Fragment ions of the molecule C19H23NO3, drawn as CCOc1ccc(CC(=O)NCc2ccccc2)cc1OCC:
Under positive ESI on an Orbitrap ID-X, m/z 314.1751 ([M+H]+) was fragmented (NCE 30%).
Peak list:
Ion m/z	Relative intensity %	label
91.0541	100	C7H7+
108.0806	15	C7H10N+
151.0752	9	C9H11O2+
179.1066	21	C11H15O2+
241.1222	2
269.1534	3
